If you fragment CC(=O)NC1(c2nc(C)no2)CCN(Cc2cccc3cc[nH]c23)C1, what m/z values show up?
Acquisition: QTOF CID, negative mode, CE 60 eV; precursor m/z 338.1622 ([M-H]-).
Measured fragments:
Ion m/z,RelativeIntensity,Ion
130.0664,1.00,C9H8N-
129.0581,0.51,C9H7N-
141.0450,0.09,C9H5N2-
81.0464,0.07,C4H5N2-
145.0773,0.06,C9H9N2-
157.0788,0.05,C10H9N2-
116.0497,0.02,C8H6N-
123.0570,0.02,C6H7N2O-
CCS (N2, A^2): 180.3
